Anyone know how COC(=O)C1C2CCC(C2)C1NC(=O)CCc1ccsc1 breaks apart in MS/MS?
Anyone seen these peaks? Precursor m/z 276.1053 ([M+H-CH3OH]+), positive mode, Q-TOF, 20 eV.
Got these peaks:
mz,intensity
72.045,7
93.034,6
97.010,4
110.060,2
110.097,2
111.026,4
121.065,76
138.092,100
139.021,6
139.076,5
248.111,2
276.105,49
CCS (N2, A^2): 157.7
